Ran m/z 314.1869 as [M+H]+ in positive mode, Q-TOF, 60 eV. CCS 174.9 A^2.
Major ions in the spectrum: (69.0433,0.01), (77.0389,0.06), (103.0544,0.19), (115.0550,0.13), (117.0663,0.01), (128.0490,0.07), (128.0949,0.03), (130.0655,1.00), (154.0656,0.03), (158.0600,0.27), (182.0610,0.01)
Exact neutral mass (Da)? 313.1790. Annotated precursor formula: C18H24N3O2+. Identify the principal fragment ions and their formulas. 158.0600 C10H8NO+, 130.0655 C9H8N+, 128.0490 C9H6N+. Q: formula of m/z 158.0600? C10H8NO+. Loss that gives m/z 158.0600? C8H16N2O. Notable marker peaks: 77.0389 = phenyl. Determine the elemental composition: C18H23N3O2. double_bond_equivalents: 9. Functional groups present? tertiary amine, benzene ring, pyridine, morpholine, pyrrolidine. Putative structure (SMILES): O=c1[nH]c2ccccc2cc1CN1CCC(N2CCOCC2)C1.
